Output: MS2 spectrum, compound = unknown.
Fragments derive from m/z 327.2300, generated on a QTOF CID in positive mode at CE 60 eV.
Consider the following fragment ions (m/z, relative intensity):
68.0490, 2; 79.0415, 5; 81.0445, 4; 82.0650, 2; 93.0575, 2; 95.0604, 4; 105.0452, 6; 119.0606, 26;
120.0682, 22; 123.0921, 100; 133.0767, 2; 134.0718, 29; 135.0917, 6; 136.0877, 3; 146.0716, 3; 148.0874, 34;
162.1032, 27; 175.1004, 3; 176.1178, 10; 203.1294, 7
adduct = [M+H]+
neutral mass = 326.2219
precursor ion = C18H27N6+
fragments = 162.1032 C9H12N3+, 148.0874 C8H10N3+, 134.0718 C7H8N3+, 123.0921 C7H11N2+, 119.0606 C7H7N2+
formula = C18H26N6
rdbe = 9
groups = tertiary amine, aniline nitrogen, piperazine, pyrazole, pyrimidine
name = 2-cyclopropyl-4-{4-[(1,3,5-trimethyl-1H-pyrazol-4-yl)methyl]piperazin-1-yl}pyrimidine
smiles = Cc1nn(C)c(C)c1CN1CCN(c2ccnc(C3CC3)n2)CC1
